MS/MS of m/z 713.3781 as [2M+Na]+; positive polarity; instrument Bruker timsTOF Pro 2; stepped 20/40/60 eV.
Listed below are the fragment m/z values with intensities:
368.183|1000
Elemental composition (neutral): C20H27NO4. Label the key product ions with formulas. 368.183 C20H27NNaO4+.
